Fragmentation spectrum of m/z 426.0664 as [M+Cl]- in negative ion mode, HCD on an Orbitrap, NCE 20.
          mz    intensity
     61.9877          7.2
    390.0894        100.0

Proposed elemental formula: C18H19Cl2N5O
Which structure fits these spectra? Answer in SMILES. CCn1cnnc1C1CCN(C(=O)c2cc3c(Cl)c(Cl)ccc3[nH]2)CC1
